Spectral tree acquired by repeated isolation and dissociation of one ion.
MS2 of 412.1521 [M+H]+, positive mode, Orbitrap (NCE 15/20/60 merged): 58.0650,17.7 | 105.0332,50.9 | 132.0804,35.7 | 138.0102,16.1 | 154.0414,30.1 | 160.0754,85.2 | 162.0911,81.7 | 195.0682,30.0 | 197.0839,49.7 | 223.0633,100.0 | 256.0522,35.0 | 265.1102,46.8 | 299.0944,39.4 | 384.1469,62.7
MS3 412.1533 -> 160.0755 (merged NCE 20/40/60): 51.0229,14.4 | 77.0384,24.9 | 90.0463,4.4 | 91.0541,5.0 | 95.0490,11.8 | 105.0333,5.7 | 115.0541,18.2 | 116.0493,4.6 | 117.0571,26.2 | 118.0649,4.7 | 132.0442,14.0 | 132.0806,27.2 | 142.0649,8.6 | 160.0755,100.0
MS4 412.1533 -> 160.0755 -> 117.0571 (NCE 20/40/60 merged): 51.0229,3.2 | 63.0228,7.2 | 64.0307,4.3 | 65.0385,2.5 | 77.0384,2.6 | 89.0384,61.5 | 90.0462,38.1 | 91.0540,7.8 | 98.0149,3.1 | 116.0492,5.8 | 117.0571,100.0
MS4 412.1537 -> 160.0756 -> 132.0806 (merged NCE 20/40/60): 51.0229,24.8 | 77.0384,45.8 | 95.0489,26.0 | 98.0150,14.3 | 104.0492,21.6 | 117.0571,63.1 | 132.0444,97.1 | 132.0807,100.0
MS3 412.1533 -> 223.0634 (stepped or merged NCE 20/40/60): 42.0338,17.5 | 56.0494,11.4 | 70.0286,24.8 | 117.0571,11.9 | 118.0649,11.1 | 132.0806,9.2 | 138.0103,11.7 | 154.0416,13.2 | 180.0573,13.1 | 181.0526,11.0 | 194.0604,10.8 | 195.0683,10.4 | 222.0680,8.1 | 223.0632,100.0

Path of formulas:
C21H23ClN5O2+ -(C10H11N3O)-> C11H12ClN2O+
1. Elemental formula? C21H22ClN5O2
2. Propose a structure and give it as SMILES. CCC(C(=O)N1CCN(c2cccc(Cl)c2)CC1)n1nnc2ccccc2c1=O
